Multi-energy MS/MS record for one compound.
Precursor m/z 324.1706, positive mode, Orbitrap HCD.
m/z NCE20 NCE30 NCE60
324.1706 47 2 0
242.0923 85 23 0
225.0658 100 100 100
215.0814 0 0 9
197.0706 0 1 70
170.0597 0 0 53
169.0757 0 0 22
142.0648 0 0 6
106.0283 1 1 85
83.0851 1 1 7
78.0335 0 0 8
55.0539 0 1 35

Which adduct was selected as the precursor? [M+H]+. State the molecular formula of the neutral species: C19H21N3O2. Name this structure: N-{3-[(cyclohexylamino)carbonyl]phenyl}nicotinamide. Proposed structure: C1CCC(NC(=O)c2cccc(NC(=O)c3cccnc3)c2)CC1.
